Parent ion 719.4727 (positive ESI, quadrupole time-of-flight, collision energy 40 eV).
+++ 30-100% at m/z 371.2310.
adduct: [2M+Na]+
neutral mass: 348.2413
formula: C20H32N2O3
fragments: 371.2310 C20H32N2NaO3+
